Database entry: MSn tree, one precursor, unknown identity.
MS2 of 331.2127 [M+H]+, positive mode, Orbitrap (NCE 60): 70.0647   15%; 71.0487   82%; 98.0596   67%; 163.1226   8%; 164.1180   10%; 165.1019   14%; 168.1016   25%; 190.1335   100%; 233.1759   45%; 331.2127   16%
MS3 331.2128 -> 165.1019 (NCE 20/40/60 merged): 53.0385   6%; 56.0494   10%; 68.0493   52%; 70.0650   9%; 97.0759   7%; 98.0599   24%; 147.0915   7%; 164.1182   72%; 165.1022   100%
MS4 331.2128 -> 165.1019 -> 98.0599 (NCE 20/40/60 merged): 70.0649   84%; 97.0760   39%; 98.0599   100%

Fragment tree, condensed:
C18H27N4O2+ -(C9H14N2O)-> C9H13N2O+ -(C4H5N)-> C5H8NO+
formula	C18H26N4O2
smiles	Cc1nc(C2CC2)nc(N2CCN(C(=O)C3CCCO3)CC2)c1C
name	2-cyclopropyl-4,5-dimethyl-6-[4-(oxolane-2-carbonyl)piperazin-1-yl]pyrimidine
